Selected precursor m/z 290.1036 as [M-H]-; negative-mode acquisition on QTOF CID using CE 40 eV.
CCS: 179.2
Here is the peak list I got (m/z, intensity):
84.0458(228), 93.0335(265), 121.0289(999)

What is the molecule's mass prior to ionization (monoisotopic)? 291.1107. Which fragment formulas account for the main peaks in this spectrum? 121.0289 C7H5O2-; 93.0335 C6H5O-; 84.0458 C4H6NO-. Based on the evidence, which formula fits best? C15H17NO5. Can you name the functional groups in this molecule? carboxylic acid, amide, benzene ring. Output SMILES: O=C(O)C1CC1C(=O)NCCc1ccc2c(c1)OCCO2.
